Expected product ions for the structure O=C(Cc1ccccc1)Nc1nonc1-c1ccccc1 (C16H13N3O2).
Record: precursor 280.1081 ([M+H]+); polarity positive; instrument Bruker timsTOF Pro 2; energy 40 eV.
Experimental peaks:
Intense | 91.055 [C7H7+]
Moderate | 77.039 [C6H5+]; 120.045; 105.034
Faint | 103.042
